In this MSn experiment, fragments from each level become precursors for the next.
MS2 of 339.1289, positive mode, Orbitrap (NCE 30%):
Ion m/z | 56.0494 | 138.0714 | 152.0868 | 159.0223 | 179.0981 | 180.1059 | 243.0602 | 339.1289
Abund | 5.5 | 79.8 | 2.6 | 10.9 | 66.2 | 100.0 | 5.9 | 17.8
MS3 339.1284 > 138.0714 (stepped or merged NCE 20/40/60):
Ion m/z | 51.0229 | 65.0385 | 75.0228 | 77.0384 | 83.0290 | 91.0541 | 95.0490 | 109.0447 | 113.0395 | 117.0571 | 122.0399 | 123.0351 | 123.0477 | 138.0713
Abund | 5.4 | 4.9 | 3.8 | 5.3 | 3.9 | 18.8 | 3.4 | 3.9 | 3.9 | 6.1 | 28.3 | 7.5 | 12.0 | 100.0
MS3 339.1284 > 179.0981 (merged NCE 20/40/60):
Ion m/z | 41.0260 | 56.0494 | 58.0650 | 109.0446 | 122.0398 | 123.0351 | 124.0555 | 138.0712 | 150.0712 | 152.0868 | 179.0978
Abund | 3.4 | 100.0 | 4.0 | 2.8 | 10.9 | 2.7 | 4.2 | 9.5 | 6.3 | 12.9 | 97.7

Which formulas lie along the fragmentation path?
C15H20FN4O2S+ -(C7H11N3O2S)-> C8H9FN+
C15H20FN4O2S+ -(C5H8N2O2S)-> C10H12FN2+
Which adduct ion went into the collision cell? [M+H]+
Formula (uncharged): C15H19FN4O2S
SMILES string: Cc1nn(C)cc1S(=O)(=O)N1CCN(c2ccccc2F)CC1
